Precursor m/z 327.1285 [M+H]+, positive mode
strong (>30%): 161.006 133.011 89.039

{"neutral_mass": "326.1201", "candidate_formulas": "C14H25ClFO3P (-0.5 ppm), C17H18N4OS (+3.3 ppm), C10H19FN4O7 (-7.8 ppm); 53 CHNOPSFCl formulas within 10 ppm", "formula": "C17H18N4OS", "rdbe": "11", "smiles": "O=C(c1cc2ccccc2s1)N1CCC(Cn2cncn2)CC1", "instrument": "Bruker timsTOF Pro 2", "collision_energy": "60 eV"}
